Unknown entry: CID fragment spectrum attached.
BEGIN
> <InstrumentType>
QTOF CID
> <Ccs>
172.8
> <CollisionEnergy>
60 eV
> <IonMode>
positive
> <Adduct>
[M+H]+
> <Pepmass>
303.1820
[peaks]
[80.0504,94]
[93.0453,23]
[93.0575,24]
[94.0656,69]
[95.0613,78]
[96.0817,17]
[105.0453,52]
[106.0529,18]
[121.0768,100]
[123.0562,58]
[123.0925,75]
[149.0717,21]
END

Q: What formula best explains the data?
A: C16H22N4O2
Q: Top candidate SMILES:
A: C1(C)Cc2c(nn(C)c2C(=O)N(C)Cc2ccc[nH]2)C(C)O1
